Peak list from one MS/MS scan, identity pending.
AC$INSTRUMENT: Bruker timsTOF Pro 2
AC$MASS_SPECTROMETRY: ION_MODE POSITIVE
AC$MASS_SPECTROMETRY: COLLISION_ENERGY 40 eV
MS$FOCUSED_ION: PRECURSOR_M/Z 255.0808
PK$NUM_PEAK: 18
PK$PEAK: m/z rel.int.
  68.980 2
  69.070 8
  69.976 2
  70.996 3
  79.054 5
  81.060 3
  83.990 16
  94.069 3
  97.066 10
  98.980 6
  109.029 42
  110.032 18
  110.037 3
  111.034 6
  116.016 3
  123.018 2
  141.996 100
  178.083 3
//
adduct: [M+H-H2O]+
formula: C11H16N2O4S
name: 2-{[(3-methoxy-1,2-thiazol-5-yl)formamido]methyl}pentanoic acid
smiles: CCCC(CNC(=O)c1cc(OC)ns1)C(=O)O
